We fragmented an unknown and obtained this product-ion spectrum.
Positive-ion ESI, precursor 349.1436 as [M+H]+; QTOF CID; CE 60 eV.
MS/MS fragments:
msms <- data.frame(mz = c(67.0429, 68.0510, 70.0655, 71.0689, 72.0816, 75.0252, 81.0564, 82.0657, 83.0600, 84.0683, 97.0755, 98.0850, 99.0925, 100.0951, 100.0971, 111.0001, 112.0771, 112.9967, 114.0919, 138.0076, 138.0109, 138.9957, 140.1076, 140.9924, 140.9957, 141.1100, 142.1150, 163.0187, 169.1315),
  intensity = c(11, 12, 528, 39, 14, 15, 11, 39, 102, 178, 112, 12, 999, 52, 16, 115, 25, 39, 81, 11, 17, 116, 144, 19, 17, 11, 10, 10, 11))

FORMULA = C17H21ClN4O2
GROUPS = amide, tertiary amine, benzene ring, piperazine, aryl chloride
SMILES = c1(-c2ccc(Cl)cc2)nc(CN2CCN(C(=O)C(C)C)CC2)no1
